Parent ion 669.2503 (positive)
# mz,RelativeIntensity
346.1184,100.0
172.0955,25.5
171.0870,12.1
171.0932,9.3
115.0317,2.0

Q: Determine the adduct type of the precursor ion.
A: [2M+Na]+
Q: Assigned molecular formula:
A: C15H21N3O3S
Q: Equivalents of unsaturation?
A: 7
Q: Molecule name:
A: 1-(5-cyclobutylpyridin-2-yl)-3-(3-methyl-1,1-dioxo-1lambda6-thiolan-3-yl)urea
Q: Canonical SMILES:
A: CC1(NC(=O)Nc2ccc(C3CCC3)cn2)CCS(=O)(=O)C1
Q: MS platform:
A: Bruker timsTOF Pro 2
Q: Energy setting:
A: 40 eV
Q: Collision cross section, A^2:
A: 275.6
